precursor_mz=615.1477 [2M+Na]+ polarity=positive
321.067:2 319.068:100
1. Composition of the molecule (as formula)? C14H14F2N2OS
2. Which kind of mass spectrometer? Bruker timsTOF Pro 2
3. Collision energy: stepped 20/40/60 eV
4. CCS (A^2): 234.6
